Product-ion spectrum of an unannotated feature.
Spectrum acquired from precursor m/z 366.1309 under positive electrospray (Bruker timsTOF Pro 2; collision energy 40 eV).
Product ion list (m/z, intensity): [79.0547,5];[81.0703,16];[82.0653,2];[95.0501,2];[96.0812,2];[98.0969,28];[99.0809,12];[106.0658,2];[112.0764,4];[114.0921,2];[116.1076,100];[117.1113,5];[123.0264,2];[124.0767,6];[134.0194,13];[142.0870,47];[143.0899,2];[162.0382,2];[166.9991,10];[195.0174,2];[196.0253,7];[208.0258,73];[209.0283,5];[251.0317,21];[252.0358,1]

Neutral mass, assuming [M+H]+: 366.1309 - 1.0073 = 365.1236 Da.
Accurate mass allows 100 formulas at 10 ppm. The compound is C17H23N3O2S2 (+1.2 ppm, 8 rings plus double bonds).
Main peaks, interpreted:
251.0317 C11H11N2OS2+, loss of C6H13NO
208.0258 C10H10NS2+, loss of C7H14N2O2
196.0253 C9H10NS2+, loss of C8H14N2O2
142.0870 C7H12NO2+, loss of C10H12N2S2
124.0767 C7H10NO+, loss of C10H14N2OS2
116.1076 C6H14NO+, loss of C11H10N2OS2
99.0809 C6H11O+, loss of C11H13N3OS2
98.0969 C6H12N+, loss of C11H12N2O2S2
81.0703 C6H9+, loss of C11H15N3O2S2
Portions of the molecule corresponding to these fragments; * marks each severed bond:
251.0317 *C(=O)NCCc1ccc(-c2csc(C)n2)s1
208.0258 *CCc1ccc(-c2csc(C)n2)s1
196.0253 *Cc1ccc(-c2csc(C)n2)s1
142.0870 *C(=O)N1CCC(CO)CC1
Confirmed: Cc1nc(-c2ccc(CCNC(=O)N3CCC(CO)CC3)s2)cs1 (C17H23N3O2S2).
